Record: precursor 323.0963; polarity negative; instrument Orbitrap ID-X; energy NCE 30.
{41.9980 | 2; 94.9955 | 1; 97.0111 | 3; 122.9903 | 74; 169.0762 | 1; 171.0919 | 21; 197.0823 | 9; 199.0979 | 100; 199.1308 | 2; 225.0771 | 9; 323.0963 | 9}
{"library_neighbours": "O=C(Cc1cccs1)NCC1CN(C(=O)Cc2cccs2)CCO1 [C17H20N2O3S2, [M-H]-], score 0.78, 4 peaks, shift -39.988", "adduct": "[M-H]-", "formula": "C17H16N4OS", "precursor_ion": "C17H15N4OS-", "fragments": "225.0771 C12H9N4O-; 199.0979 C11H11N4-; 197.0823 C11H9N4-; 122.9903 C6H3OS-; 97.0111 C5H5S-", "smiles": "CC(=NNC(=O)Cc1cccs1)c1ccc(-n2ccnc2)cc1"}
